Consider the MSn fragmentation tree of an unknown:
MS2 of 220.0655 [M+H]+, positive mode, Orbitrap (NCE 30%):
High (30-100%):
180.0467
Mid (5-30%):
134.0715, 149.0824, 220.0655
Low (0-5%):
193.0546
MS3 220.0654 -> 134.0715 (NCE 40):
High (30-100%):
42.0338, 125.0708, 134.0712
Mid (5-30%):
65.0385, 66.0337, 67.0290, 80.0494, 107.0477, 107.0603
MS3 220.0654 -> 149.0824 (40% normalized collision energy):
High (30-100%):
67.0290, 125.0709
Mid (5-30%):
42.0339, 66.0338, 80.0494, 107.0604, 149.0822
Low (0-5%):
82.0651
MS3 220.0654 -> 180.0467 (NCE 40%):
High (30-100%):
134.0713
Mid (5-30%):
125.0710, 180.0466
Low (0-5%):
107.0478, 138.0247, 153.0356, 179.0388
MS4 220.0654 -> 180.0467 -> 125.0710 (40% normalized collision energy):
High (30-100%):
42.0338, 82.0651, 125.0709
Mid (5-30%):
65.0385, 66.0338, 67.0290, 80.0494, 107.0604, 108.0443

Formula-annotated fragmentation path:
C9H10N5S+ -(C2HNS)-> C7H9N4+
C9H10N5S+ -(C2H2N)-> C7H8N4S+
Q: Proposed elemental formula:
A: C9H9N5S
Q: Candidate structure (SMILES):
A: Cc1cc(C)n2nc(SCC#N)nc2n1
